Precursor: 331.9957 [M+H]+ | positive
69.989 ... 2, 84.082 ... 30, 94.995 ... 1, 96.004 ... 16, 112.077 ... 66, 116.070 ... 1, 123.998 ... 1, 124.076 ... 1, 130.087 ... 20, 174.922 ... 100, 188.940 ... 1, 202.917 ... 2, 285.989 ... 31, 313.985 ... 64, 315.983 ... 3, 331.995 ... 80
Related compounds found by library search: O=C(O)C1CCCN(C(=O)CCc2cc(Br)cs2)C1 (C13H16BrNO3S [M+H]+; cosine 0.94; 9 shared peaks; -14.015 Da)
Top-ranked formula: C12H14BrNO3S
Best-matching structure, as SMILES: O=C(O)C1CCCN(C(=O)Cc2ccc(Br)s2)C1
MS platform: Bruker timsTOF Pro 2
CE: stepped 20/40/60 eV
Collision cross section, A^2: 163.3
